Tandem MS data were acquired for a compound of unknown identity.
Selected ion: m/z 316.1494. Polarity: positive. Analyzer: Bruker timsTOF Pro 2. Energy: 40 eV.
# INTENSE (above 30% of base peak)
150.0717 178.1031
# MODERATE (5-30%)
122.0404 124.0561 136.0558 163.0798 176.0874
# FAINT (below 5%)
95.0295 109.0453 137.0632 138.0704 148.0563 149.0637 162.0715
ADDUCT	[M+H]+
NEUTRAL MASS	315.1417
FRAGMENTS	178.1031 C11H13FN+; 150.0717 C9H9FN+; 124.0561 C7H7FN+
FORMULA	C14H22FN3O2S
RDBE	5
SMILES	CN(C)S(=O)(=O)N(C)C1CCN(c2ccc(F)cc2)CC1
